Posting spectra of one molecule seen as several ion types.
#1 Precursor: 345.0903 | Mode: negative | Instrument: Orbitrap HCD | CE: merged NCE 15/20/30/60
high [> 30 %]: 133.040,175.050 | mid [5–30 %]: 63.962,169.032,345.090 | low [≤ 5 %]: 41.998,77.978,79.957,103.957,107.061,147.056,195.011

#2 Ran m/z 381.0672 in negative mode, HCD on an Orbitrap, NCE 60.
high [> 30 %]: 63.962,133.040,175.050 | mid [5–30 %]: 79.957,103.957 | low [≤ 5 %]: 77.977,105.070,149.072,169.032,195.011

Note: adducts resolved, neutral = 346.0976 from 345.0903 as [M-H]-; 346.0978 from 381.0672 as [M+Cl]-.
1. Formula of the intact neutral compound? C17H18N2O4S
2. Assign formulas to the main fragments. from the [M-H]- precursor, 195.011 C9H7O3S-; 175.050 C9H7N2O2-; 169.032 C8H9O2S-; 133.040 C7H5N2O-; 63.962 O2S-
3. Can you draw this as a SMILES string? CC(=O)Nc1cccc(NC(=O)CS(=O)(=O)Cc2ccccc2)c1
